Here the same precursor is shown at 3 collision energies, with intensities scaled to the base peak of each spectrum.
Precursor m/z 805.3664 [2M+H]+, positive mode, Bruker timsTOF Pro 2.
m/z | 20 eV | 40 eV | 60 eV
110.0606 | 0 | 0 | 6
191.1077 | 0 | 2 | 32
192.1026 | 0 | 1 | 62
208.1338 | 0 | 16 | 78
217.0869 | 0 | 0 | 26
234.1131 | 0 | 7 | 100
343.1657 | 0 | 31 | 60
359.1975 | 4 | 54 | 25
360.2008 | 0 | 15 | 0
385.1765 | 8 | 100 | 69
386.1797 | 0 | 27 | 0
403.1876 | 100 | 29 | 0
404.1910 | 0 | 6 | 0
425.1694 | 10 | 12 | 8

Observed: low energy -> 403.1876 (C21H27N2O6+) base peak; high energy -> 234.1131 (C13H16NO3+) base peak.
{"formula": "C21H26N2O6", "smiles": "C(=O)(O)CC1c2cc(OC)c(OC)cc2CCN1C(=O)CCc1c(C)noc1C"}
